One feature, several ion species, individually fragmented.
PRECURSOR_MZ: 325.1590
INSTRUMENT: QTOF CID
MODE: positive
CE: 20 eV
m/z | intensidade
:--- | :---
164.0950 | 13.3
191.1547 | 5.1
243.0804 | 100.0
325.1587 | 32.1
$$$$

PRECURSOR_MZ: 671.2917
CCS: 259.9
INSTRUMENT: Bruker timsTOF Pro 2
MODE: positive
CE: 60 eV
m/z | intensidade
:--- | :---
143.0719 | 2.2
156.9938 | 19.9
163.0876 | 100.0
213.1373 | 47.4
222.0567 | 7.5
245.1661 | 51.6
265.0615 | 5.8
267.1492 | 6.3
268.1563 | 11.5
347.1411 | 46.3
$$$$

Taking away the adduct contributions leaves 324.1517 from 325.1590 as [M+H]+, 324.1512 from 671.2917 as [2M+Na]+.
- Give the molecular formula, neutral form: C16H24N2O3S
- Fragment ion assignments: from the [2M+Na]+ precursor, 265.0615 C10H14N2NaO3S+; 163.0876 C9H11N2O+; 156.9938 C4H6NaO3S+
- Name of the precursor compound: 1-[2-(cyclohexylimino)-4-methyl-1,2-dihydropyridin-1-yl]-2-methanesulfonylpropan-1-one
- Structure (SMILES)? N(=c1cc(C)ccn1C(=O)C(C)S(C)(=O)=O)C1CCCCC1
